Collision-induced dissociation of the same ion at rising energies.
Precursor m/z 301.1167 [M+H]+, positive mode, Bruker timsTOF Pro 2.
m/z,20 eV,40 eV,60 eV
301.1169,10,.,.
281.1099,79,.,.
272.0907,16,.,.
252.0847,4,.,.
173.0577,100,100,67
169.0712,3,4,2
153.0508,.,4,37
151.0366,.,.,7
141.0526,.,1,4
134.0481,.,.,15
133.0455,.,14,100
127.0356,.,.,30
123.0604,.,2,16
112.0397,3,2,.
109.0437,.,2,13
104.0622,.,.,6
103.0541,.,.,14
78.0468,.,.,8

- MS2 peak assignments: 281.1099 C14H15F2N2O2+; 272.0907 C13H13F3NO2+; 173.0577 C9H8F3+; 153.0508 C9H7F2+; 127.0356 C7H5F2+; 123.0604 C8H8F+; 103.0541 C8H7+
- State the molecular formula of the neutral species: C14H15F3N2O2
- SMILES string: Cc1cc(C(F)(F)F)ccc1CNC(=O)C1CNC(=O)C1
- Common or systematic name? N-{[2-methyl-4-(trifluoromethyl)phenyl]methyl}-5-oxopyrrolidine-3-carboxamide
